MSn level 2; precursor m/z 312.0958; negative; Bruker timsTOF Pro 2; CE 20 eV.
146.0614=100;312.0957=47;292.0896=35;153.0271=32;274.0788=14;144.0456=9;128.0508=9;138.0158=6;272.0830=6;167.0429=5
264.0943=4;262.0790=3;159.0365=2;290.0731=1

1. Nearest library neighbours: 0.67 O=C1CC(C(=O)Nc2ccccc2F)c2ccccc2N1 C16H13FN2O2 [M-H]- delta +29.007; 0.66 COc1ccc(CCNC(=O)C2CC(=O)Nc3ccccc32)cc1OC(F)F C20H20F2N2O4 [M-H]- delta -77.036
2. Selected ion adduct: [M-H]-
3. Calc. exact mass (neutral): 313.1027
4. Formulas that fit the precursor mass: C17H13F2N3O (+1.3 ppm), C9H12FN9O3 (-5.2 ppm), C11H24ClN3OS2 (-5.9 ppm), C8H16F5N3O4 (-9.6 ppm), C7H17ClFN9S (+9.8 ppm); 46 CHNOPSFCl formulas within 10 ppm
5. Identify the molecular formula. C17H13F2N3O
6. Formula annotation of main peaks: 292.0896 C17H11FN3O-; 274.0788 C17H9FN3-; 272.0830 C17H10N3O-; 153.0271 C7H3F2N2-; 146.0614 C9H8NO-; 144.0456 C9H6NO-; 138.0158 C7H2F2N-; 128.0508 C9H6N-
7. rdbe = 12
8. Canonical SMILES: N#Cc1cc(F)c(NCC2CC(=O)Nc3ccccc32)c(F)c1
